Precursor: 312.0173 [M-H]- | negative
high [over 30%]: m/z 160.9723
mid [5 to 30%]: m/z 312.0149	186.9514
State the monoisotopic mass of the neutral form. 313.0243. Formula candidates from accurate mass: C10H9Cl2N7O (0.0 ppm), C13H12FNO3S2 (+1.0 ppm), C8H4F5N5O3 (+3.7 ppm); 35 CHNOPSFCl formulas within 5 ppm. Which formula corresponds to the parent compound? C13H12FNO3S2. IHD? 8. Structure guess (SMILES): Cc1ccc(F)cc1NC(=O)CS(=O)(=O)c1cccs1. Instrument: Orbitrap ID-X. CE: 20% (normalized).
